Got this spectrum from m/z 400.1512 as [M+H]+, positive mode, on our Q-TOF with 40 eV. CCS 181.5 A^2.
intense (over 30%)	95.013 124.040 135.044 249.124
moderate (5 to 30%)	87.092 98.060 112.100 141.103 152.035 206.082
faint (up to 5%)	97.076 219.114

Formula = C20H21N3O6
Groups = amide, benzene ring, piperazine, furan
Smiles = O=C(NCC(=O)N1CCN(C(=O)C2COc3ccccc3O2)CC1)c1ccco1
